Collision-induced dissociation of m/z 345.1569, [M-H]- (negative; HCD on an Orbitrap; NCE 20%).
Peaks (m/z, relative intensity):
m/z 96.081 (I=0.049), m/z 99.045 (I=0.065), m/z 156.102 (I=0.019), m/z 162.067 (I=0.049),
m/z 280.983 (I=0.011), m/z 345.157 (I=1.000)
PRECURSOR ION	C17H21N4O4-
FRAGMENTS	162.067 C8H8N3O-, 99.045 C5H7O2-, 96.081 C6H10N-
FORMULA	C17H22N4O4
RDBE	9
SMILES	Cn1nc(-c2ccco2)cc1NC(=O)N1CCOC2(CCCOC2)C1
